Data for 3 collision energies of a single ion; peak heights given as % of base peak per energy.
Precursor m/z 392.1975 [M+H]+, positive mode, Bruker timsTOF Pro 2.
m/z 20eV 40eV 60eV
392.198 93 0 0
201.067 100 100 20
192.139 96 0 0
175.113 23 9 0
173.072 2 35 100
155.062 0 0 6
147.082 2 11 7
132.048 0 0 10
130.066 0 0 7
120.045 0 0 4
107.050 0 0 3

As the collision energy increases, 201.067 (C11H9N2O2+) gives way to 173.072 (C10H9N2O+) as the dominant ion.
FORMULA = C23H25N3O3
SMILES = CCOc1ccc(C2CCCN2C(=O)CCc2nc3ccccc3c(=O)[nH]2)cc1
